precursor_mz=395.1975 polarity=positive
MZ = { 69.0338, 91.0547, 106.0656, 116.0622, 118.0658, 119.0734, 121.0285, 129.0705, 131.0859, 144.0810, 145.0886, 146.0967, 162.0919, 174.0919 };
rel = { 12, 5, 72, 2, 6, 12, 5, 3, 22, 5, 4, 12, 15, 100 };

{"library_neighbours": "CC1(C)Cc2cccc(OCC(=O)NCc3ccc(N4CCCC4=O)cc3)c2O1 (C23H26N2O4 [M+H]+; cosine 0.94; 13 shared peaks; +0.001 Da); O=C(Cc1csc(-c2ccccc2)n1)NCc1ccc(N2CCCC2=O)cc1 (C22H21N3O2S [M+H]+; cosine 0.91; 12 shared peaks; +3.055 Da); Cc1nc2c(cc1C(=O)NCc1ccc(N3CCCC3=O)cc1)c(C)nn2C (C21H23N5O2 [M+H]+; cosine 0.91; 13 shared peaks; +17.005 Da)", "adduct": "[M+H]+", "candidate_formulas": "C24H22N6 (-0.9 ppm), C23H26N2O4 (+2.5 ppm), C13H24F6N6O (-3.4 ppm), C24H27FN2S (+5.9 ppm), C12H27F4N6O2P (+8.4 ppm); 88 CHNOPSFCl formulas within 10 ppm", "formula": "C23H26N2O4", "rdbe": "12", "smiles": "O=C(NCc1ccc(N2CCCC2=O)cc1)c1ccc(OCC2CCCO2)cc1", "instrument": "Bruker timsTOF Pro 2", "collision_energy": "60 eV", "ccs": "211.4"}
